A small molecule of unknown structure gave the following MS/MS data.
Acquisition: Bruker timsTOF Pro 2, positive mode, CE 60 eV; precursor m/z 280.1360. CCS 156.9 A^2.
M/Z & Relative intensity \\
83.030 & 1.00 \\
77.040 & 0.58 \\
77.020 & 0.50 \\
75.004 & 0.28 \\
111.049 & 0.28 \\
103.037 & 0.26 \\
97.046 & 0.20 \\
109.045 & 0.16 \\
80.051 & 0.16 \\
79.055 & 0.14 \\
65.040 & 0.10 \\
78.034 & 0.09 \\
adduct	[M+H]+
formula	C12H19F2NO4
smiles	COCC1CN(C(=O)C(F)(F)C2(O)CCC2)CCO1
name	2,2-difluoro-2-(1-hydroxycyclobutyl)-1-[2-(methoxymethyl)morpholin-4-yl]ethan-1-one
